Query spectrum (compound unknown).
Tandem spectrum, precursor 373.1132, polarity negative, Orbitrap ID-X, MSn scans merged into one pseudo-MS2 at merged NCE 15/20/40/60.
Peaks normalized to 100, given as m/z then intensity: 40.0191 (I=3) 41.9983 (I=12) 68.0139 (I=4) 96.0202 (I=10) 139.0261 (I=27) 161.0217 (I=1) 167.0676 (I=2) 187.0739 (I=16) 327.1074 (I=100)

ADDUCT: [M+HCOO]-
NEUTRAL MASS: 328.1147
NEUTRAL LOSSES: CH2O2 (formic acid from the adduct) to 327.1074
DIAGNOSTIC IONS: 41.9983 = cyanate
FORMULA: C14H15F3N4O2
RDBE: 8
GROUPS: amide, benzene ring, trifluoromethyl
SMILES: CC(C)(C(=O)NCc1n[nH]c(=O)[nH]1)c1cccc(C(F)(F)F)c1
